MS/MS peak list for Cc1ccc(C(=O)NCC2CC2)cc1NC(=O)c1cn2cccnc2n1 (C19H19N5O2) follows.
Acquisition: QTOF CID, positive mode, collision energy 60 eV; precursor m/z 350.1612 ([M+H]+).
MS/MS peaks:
mz = 77.039 79.030 91.029 104.050 118.040 120.056 128.050 132.050 146.035 160.039 196.087 206.071 207.078 208.076 223.098 233.082
height = 0.061 0.049 0.151 0.166 0.420 0.074 0.048 0.110 1.000 0.133 0.085 0.044 0.057 0.147 0.095 0.065
label = [C6H5+] - - [C7H6N+] [C6H4N3+] [C6H6N3+] [C9H6N+] - [C7H4N3O+] [C9H6NO2+] - - - - [C13H11N4+] [C14H9N4+]
CCS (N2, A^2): 188.6
